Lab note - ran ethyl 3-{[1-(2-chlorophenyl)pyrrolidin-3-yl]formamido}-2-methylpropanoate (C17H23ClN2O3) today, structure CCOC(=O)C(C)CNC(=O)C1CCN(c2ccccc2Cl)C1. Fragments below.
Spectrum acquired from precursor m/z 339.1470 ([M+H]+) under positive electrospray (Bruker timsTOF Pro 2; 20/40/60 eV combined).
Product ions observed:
M/Z	rel_int	label
111.000	9	C6H4Cl+
130.066	3	C9H8N+
138.011	28	C7H5ClN+
140.027	6	C7H7ClN+
144.081	3	C10H10N+
178.043	9	C10H9ClN+
180.059	68	C10H11ClN+
208.054	18	C11H11ClNO+
223.064	3	C11H12ClN2O+
237.080	6	C12H14ClN2O+
293.106	26	C15H18ClN2O2+
339.148	100	C17H24ClN2O3+
CCS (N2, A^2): 182.8
